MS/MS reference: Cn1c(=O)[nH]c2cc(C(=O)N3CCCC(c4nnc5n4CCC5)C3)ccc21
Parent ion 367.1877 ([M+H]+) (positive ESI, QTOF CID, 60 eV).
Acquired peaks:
92.050	10
119.061	38
147.056	100
164.119	5
175.051	72
Collision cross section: 193.6
